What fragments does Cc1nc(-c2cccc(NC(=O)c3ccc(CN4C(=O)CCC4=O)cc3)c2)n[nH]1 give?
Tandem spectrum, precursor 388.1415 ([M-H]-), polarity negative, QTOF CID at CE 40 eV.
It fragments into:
388.143 81
360.142 8
345.140 5
344.152 10
332.113 13
328.121 5
317.141 6
304.120 4
291.126 42
289.110 18
277.110 3
261.114 19
199.063 100
173.083 9
156.057 9
98.025 62
Collision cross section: 184.8
